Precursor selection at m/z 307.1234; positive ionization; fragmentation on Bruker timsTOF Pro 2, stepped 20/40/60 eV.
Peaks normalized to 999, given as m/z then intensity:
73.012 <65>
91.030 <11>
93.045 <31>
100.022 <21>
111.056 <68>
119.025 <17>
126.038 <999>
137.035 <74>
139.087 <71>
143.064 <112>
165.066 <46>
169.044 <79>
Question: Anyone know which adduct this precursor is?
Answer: [M+H]+
Question: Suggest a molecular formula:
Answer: C14H18N4O2S
Question: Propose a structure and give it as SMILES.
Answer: CCOc1ncccc1NC(=O)NC(C)c1nc(C)cs1
